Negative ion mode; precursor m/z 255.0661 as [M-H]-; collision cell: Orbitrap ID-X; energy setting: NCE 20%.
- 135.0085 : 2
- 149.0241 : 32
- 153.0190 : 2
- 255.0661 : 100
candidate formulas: C13H14F2OS (+0.1 ppm), C15H12O4 (-0.7 ppm), C7H16N2O6S (+1.8 ppm); 14 CHNOPSFCl formulas within 5 ppm
formula: C15H12O4
precursor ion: C15H11O4-
fragments: 149.0241 C8H5O3-
np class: Shikimates and Phenylpropanoids / Isoflavonoids / Isoflavanones
smiles: O=C1c2ccc(O)cc2OCC1c1ccc(O)cc1
name: s-dihydrodaidzein
reported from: Pericopsis mooniana, Glycyrrhiza uralensis
